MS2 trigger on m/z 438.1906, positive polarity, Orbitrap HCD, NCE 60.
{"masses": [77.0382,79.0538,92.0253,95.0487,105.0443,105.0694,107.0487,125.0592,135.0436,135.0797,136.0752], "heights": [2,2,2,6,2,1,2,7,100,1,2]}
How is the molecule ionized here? [M+H]+. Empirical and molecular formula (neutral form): C25H27NO6. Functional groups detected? amide, alcohol, methoxy, benzene ring. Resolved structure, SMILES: c1cc(N(CC(O)COc2ccc(OC)cc2)C(=O)c2ccc(OC)cc2)ccc1OC.
